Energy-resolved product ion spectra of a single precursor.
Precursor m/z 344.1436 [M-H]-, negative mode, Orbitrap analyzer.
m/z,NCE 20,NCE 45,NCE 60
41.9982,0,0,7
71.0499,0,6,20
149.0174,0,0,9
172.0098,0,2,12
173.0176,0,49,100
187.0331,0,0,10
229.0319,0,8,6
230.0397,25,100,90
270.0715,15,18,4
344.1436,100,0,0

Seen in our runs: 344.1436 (C18H22N3O2S-) tops the low-energy scan, 173.0176 (C9H5N2S-) tops the high-energy scan.
Question: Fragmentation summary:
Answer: 270.0715 C14H12N3OS-; 230.0397 C11H8N3OS-; 173.0176 C9H5N2S-; 172.0098 C9H4N2S-; 71.0499 C4H7O-
Question: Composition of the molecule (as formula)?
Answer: C18H23N3O2S
Question: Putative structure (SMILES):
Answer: C(COCCCC)CN1CC(=O)C(c2nc3ccccc3s2)=C1N
